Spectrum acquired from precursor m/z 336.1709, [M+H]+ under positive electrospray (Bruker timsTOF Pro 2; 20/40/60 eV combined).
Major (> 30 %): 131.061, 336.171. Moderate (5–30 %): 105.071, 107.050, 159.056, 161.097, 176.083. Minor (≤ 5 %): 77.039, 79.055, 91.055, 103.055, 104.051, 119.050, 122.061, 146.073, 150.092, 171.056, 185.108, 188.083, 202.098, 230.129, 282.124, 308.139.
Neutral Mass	335.1634
Precursor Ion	C20H22N3O2+
Fragments	176.083 C9H10N3O+, 161.097 C11H13O+, 159.056 C9H7N2O+, 131.061 C8H7N2+, 107.050 C7H7O+, 105.071 C8H9+, 91.055 C7H7+, 77.039 C6H5+
Diagnostic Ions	91.055 = benzyl/tropylium; 77.039 = phenyl
Formula	C20H21N3O2
Rdbe	12
Groups	amide, benzene ring, pyridine
Smiles	O=C(Cc1c[nH]c2ncccc12)NCc1ccccc1OC1CCC1
